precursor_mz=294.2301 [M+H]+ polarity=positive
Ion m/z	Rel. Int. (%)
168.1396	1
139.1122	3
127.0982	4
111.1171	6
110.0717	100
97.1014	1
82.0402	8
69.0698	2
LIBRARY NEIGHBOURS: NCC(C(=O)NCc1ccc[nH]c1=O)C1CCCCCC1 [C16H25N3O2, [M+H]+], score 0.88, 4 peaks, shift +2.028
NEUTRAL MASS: 293.2216
FORMULA: C15H27N5O
RDBE: 5
SMILES: CCn1ncc(CNC(=O)C(CN)C2CCCCCC2)n1
INSTRUMENT: Bruker timsTOF Pro 2
COLLISION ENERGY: 40 eV
